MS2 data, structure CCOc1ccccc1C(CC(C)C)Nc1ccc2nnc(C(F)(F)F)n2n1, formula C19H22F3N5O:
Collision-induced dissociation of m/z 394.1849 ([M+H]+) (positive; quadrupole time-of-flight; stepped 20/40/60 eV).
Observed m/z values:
394.185 100
204.050 84
135.081 80
91.054 52
184.044 13
107.050 12
107.086 11
CCS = 192.6
